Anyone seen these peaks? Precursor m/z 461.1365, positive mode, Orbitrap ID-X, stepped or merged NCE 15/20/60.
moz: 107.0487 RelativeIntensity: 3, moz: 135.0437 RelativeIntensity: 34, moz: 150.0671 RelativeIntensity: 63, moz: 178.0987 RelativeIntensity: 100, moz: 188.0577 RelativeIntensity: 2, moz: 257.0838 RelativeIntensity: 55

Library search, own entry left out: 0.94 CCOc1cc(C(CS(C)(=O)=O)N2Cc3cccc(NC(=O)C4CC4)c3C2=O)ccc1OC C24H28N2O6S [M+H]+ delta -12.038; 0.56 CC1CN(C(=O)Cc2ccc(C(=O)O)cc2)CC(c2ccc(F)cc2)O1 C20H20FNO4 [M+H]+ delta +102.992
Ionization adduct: [M+H]+
Exact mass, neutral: 460.1304
Molecular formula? C22H24N2O7S
Peak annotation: 257.0838 C12H17O4S+; 178.0987 C11H14O2+; 150.0671 C9H10O2+; 135.0437 C8H7O2+; 107.0487 C7H7O+
Connectivity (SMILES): CS(=O)(=O)CC(c1ccc(OC)c(OCC)c1)N1C(=O)c2cccc(NC(C)=O)c2C1=O
What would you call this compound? Apremilast
